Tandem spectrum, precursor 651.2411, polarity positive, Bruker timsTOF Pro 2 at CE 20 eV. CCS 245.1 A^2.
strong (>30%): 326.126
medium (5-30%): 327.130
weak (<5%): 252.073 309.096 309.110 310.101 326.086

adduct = [2M+H]+
neutral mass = 325.1175
formula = C16H15N5O3
